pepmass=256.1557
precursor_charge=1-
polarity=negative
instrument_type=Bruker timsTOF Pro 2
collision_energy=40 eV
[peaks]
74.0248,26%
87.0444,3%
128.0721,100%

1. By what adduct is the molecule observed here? [M-H]-
2. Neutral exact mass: 257.1627
3. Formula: C13H23NO4
4. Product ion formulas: 128.0721 C6H10NO2-; 74.0248 C2H4NO2-
5. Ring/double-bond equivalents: 3
6. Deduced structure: CC(C)(NC(=O)COCC1CC1)C(C)(C)C(=O)O
